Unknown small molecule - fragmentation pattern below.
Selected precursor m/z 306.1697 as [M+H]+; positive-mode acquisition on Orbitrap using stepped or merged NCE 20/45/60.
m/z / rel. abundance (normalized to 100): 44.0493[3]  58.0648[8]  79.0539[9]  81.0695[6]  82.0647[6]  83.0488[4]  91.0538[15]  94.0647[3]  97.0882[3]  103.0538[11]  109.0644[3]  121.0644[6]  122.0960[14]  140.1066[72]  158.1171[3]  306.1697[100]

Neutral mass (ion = [M+H]+): 306.1697 - 1.0073 = 305.1624 Da.
Against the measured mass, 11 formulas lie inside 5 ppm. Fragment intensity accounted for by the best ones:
C17H23NO4 -0.9 ppm, 100%
C11H24N5O3P +2.4 ppm, 94%
C10H23N7O2S -3.2 ppm, 94%
C10H20FN7O3 +4.1 ppm, 94%
Selected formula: C17H23NO4 (error -0.9 ppm, RDBE 7).
Given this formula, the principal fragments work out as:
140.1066 C8H14NO+, loss of C9H10O3
122.0960 C8H12N+, loss of C9H12O4
103.0538 C8H7+, loss of C9H17NO4
91.0538 C7H7+, loss of C10H17NO4; benzyl/tropylium
79.0539 C6H7+, loss of C11H17NO4
Each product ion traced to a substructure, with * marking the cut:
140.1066 *C1CC2CC(O)C(C1)N2C
122.0960 *C1CC2CC(*)C(C1)N2C
103.0538 *CC(*)c1ccccc1
91.0538 *C(*)c1ccccc1
Annotated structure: anisodamine (C17H23NO4), CN1C2CC(OC(=O)C(CO)c3ccccc3)CC1C(O)C2
Class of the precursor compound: Alkaloids and derivatives / Tropane alkaloids
Detected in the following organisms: Hyoscyamus albus, Anisodus tanguticus, among others
